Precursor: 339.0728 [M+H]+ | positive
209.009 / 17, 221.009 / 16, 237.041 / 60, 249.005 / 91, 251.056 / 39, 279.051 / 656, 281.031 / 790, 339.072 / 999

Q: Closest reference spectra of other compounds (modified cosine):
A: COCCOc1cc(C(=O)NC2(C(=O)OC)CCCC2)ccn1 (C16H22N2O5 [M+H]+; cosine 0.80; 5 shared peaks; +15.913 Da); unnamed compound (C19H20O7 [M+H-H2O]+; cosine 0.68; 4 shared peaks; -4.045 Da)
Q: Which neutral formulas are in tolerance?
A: C8H20ClFN4O3S2 (+1.7 ppm), C13H14ClF3N2O3 (+3.0 ppm), C9H15FN6O3S2 (+7.1 ppm), C12H16ClFN2O6 (-7.6 ppm), C14H17F3O2S2 (+9.8 ppm); 110 CHNOPSFCl formulas within 10 ppm
Q: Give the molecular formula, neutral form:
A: C13H14ClF3N2O3
Q: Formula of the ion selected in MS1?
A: C13H15ClF3N2O3+
Q: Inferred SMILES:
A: COC(=O)C1CN(c2ncc(C(F)(F)F)cc2Cl)CC(C)O1
Q: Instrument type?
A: Bruker timsTOF Pro 2
Q: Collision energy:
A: 20 eV
Q: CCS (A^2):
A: 166.9
